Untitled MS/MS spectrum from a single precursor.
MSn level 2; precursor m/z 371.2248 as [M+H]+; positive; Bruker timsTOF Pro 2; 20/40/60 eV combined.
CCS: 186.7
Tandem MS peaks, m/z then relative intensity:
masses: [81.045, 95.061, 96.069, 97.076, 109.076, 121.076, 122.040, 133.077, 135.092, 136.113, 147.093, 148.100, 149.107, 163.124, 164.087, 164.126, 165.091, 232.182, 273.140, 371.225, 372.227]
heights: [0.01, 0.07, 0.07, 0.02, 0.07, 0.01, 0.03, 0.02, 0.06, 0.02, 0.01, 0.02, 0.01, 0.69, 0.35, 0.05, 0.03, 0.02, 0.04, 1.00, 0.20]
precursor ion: C21H28FN4O+
fragments: 164.087 C10H11FN+; 163.124 C10H15N2+; 109.076 C6H9N2+; 96.069 C5H8N2+; 95.061 C5H7N2+
formula: C21H27FN4O
rdbe: 10
smiles: Cn1ccnc1CC1CCN(C2CCCN(c3cccc(F)c3)C2=O)CC1
